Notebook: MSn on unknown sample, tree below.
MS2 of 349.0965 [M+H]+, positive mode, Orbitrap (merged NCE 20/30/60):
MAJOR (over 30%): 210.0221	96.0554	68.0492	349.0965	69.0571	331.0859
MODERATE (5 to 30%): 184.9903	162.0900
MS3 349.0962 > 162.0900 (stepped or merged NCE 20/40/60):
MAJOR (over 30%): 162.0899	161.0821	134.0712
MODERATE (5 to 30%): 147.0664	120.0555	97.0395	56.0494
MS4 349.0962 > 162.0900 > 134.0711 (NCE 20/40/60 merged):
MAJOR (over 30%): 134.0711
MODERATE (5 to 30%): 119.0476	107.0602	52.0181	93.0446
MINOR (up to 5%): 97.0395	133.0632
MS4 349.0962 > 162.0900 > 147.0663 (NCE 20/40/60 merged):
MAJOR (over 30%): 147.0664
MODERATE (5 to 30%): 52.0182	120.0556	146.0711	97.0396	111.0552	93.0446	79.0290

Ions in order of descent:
C15H17N4O4S+ -(C7H7O4S)-> C8H10N4+ -(CH2N)-> C7H8N3+
C15H17N4O4S+ -(C7H7O4S)-> C8H10N4+ -(CH3)-> C7H7N4+
FORMULA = C15H16N4O4S
SMILES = O=C(O)c1ccccc1S(=O)(=O)N1CCN(c2cnccn2)CC1
